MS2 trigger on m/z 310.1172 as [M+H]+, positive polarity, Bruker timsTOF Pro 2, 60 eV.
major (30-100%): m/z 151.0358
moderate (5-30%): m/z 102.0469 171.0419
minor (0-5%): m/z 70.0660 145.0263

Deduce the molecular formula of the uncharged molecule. C15H14F3N3O
Annotated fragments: 171.0419 C9H6F3+, 151.0358 C9H5F2+, 145.0263 C7H4F3+, 70.0660 C4H8N+
Anyone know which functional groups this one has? primary amine; benzene ring; trifluoromethyl
Known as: 1-(5-{2-[4-(trifluoromethyl)phenyl]ethenyl}-1,2,4-oxadiazol-3-yl)cyclobutan-1-amine
SMILES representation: NC1(c2noc(C=Cc3ccc(C(F)(F)F)cc3)n2)CCC1
